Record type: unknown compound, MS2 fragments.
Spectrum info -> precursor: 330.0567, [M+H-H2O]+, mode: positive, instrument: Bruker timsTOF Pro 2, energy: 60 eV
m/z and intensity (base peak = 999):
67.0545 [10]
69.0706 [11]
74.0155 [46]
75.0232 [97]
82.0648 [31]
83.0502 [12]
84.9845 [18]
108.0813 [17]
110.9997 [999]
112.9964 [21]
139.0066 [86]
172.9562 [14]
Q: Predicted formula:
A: C14H18ClNO5S
Q: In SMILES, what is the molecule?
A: O=C(O)C(CNS(=O)(=O)c1ccc(Cl)cc1)C1CCOCC1
